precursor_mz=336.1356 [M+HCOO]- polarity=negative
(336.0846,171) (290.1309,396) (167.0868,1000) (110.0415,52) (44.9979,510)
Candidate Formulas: C18H17N3O (+0.8 ppm), C10H18F5N3O (+1.4 ppm), C10H21N5O3S (+3.0 ppm), C15H18FN3O2 (-3.1 ppm), C16H22NO2P (-4.9 ppm); 9 CHNOPSFCl formulas within 5 ppm
Formula: C18H17N3O
Fragments: 290.1309 C18H16N3O-, 167.0868 C13H11-
Neutral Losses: CH2O2 (formic acid from the adduct) to 290.1309
Smiles: Cn1cc(NC(=O)C(c2ccccc2)c2ccccc2)cn1
Instrument: Orbitrap ID-X
Collision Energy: NCE 15
